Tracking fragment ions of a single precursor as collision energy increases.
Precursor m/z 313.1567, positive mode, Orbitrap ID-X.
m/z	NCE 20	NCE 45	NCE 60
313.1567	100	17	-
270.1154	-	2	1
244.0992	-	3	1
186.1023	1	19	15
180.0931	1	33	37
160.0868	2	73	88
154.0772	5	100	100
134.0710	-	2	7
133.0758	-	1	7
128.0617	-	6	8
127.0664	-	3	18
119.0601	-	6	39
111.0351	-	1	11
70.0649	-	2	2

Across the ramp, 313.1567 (C16H18FN6+) is the base peak at the low end and 154.0772 (C7H9FN3+) at the high end.
Name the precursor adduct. [M+H]+. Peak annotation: 186.1023 C11H12N3+; 180.0931 C9H11FN3+; 160.0868 C9H10N3+; 154.0772 C7H9FN3+; 119.0601 C7H7N2+; 111.0351 C5H4FN2+. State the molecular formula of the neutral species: C16H17FN6. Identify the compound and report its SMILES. Cc1ncnc(N2CCN(c3nc4ccccc4[nH]3)CC2)c1F.
